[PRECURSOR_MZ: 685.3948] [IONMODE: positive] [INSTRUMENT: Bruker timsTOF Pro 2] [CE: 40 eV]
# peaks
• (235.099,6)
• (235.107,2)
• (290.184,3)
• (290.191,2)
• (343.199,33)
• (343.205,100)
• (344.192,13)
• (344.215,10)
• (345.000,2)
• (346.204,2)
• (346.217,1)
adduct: [2M+H]+
formula: C20H26N2O3
rdbe: 9
smiles: CC(C)(C)C1OCCC1CNC(=O)Cn1ccc(=O)c2ccccc21
name: N-{[(2S,3R)-2-tert-butyloxolan-3-yl]methyl}-2-(4-oxo-1,4-dihydroquinolin-1-yl)acetamide
